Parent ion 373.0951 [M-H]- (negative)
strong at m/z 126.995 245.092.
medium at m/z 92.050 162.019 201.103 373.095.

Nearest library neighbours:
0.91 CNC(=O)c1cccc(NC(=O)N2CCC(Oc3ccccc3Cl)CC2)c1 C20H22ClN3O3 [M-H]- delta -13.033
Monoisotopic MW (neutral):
374.1033
Anyone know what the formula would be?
C19H19ClN2O4
Single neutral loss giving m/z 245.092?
C6H5ClO
Which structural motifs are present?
carboxylic acid; urea; benzene ring; piperidine; aryl chloride
Which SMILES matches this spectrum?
O=C(O)c1cccc(NC(=O)N2CCC(Oc3ccccc3Cl)CC2)c1
Which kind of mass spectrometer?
Orbitrap ID-X
Collision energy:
stepped or merged NCE 20/30/60
